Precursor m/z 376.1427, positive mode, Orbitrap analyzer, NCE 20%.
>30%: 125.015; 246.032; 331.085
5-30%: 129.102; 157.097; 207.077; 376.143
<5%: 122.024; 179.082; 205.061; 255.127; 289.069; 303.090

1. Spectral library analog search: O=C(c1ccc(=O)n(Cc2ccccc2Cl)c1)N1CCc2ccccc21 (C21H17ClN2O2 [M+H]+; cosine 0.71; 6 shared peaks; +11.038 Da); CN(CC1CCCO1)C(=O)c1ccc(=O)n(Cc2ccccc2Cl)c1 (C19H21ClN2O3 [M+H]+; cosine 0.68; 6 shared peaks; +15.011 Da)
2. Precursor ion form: [M+H]+
3. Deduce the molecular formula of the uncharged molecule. C19H22ClN3O3
4. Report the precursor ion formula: C19H23ClN3O3+
5. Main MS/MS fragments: 331.085 C17H16ClN2O3+; 246.032 C13H9ClNO2+; 207.077 C10H11N2O3+; 179.082 C9H11N2O2+; 157.097 C7H13N2O2+; 129.102 C6H13N2O+; 125.015 C7H6Cl+; 122.024 C6H4NO2+
6. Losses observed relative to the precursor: C2H7N (dimethylamine or ethylamine) to 331.085
7. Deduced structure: Clc1ccccc1Cn1cc(C(=O)N(CC)CC(=O)N(C)C)ccc1=O
